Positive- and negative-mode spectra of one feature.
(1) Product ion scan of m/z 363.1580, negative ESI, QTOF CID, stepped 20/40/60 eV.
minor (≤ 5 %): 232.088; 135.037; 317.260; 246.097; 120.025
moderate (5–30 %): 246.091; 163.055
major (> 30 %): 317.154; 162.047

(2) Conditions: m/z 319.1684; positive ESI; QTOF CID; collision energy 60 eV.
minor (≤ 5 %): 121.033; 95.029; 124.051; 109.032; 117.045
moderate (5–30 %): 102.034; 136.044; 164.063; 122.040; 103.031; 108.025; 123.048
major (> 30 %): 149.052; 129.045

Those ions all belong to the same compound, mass 318.1598 from 363.1580 as [M+HCOO]-; 318.1611 from 319.1684 as [M+H]+.
Formula: C15H19FN6O
Fragments: from the [M+H]+ precursor, 149.052 C8H6FN2+; 136.044 C7H5FN2+; 122.040 C7H5FN+; 108.025 C6H3FN+; 102.034 C7H4N+
Smiles: CC(C)n1nnnc1-c1ccc(NCC(=O)NC2CC2)cc1F
